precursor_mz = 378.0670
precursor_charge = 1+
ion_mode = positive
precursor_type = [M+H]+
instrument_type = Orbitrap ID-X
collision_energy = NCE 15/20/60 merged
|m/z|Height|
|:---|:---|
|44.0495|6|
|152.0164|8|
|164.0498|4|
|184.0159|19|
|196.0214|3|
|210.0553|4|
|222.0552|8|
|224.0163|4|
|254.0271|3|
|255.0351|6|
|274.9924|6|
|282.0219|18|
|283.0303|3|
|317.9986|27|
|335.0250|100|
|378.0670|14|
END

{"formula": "C17H16ClN3O3S", "smiles": "CN1CCc2c(sc3c2C(=O)NC(c2cc4c(cc2Cl)OCO4)N3)C1"}
